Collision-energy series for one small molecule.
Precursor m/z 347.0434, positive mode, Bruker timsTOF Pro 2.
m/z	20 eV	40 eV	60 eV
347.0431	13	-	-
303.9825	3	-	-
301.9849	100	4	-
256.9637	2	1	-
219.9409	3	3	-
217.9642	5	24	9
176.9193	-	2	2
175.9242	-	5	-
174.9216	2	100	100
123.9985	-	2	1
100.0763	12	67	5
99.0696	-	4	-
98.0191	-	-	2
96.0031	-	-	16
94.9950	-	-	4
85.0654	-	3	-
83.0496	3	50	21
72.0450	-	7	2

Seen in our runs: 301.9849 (C11H13BrNO2S+) tops the low-energy scan, 174.9216 (C5H4BrS+) tops the high-energy scan.
Precursor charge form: [M+H]+
Determine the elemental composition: C13H19BrN2O2S
Compound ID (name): 2-(4-bromothiophen-2-yl)-2-(dimethylamino)-N-[(oxolan-2-yl)methyl]acetamide
Identify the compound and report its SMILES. CN(C)C(C(=O)NCC1CCCO1)c1cc(Br)cs1
